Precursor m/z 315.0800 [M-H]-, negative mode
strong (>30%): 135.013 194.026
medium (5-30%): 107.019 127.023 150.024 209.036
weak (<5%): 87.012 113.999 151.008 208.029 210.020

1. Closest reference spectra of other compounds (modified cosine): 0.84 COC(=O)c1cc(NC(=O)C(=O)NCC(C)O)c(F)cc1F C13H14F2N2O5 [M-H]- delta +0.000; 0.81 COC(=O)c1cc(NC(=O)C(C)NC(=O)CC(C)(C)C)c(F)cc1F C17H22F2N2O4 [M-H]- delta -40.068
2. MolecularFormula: C13H14F2N2O5
3. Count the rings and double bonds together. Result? 7
4. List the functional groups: ester; amide; alcohol; methoxy; benzene ring; aryl fluoride
5. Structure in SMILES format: c1(F)cc(F)c(NC(=O)C(=O)NCCCO)cc1C(=O)OC
6. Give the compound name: methyl 2,4-difluoro-5-{[(3-hydroxypropyl)carbamoyl]formamido}benzoate
7. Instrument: Bruker timsTOF Pro 2
8. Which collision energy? 40 eV
9. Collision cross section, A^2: 174.4
